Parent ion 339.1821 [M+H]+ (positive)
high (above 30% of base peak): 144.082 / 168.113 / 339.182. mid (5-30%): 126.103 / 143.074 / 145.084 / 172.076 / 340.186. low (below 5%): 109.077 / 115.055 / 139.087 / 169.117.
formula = C19H22N4O2
precursor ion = C19H23N4O2+
smiles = Cc1nc(C2CCCN(C(=O)Cc3c[nH]c4cccc(C)c34)C2)no1
instrument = Bruker timsTOF Pro 2
collision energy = 20/40/60 eV combined
ccs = 179.3
